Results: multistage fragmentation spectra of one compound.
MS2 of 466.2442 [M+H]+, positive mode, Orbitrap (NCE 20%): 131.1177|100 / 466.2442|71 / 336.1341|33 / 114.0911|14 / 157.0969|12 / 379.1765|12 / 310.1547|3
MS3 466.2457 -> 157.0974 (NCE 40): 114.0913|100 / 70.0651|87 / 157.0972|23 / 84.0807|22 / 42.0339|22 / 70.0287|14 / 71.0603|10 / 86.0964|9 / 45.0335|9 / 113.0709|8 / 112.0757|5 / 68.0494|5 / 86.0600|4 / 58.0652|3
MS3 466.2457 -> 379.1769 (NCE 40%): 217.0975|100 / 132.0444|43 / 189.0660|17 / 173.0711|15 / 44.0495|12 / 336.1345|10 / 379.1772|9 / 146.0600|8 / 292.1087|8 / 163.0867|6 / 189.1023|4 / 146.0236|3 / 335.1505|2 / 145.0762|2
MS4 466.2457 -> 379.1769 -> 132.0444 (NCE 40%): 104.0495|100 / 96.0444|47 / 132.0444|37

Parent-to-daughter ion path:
C25H32N5O4+ -(C18H19N3O2)-> C7H13N2O2+
C25H32N5O4+ -(C4H9NO)-> C21H23N4O3+ -(C13H17N3O2)-> C8H6NO+
1. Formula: C25H31N5O4
2. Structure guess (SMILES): O=C(NCCN1CCOCC1)Nc1ccc(C(=O)C=Cc2cccc(N3CCOCC3)n2)cc1
